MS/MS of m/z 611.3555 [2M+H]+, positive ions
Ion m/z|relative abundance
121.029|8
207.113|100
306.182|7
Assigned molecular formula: C16H23N3O3. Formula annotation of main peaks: 306.182 C16H24N3O3+; 207.113 C11H15N2O2+; 121.029 C7H5O2+. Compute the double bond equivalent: 7. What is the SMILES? CCC(C)NC(=O)N1CCN(C(=O)c2cccc(O)c2)CC1. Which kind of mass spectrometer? Bruker timsTOF Pro 2. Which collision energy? 40 eV. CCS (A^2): 232.4.
